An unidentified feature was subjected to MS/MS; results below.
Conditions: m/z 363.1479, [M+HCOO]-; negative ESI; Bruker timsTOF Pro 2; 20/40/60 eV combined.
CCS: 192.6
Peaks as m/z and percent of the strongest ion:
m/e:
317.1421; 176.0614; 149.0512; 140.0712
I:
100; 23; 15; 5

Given [M+HCOO]-, one obtains M = 363.1479 - 44.9982 = 318.1497 Da.
Of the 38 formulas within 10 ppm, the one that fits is C16H19FN4O2 (+1.5 ppm, RDBE 9).
Fragment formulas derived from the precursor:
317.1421 C16H18FN4O2-, loss of formic acid from the adduct (CH2O2)
176.0614 C9H7FN3-, loss of C8H13NO4
140.0712 C7H10NO2-, loss of C10H10FN3O2
Explained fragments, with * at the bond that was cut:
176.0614 *Nc1cnn(-c2ccccc2F)c1
140.0712 *C(=O)NC1CCC(O)CC1
Confirmed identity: 3-[1-(2-fluorophenyl)-1H-pyrazol-4-yl]-1-[(1r,4r)-4-hydroxycyclohexyl]urea, C16H19FN4O2, O=C(Nc1cnn(-c2ccccc2F)c1)NC1CCC(O)CC1
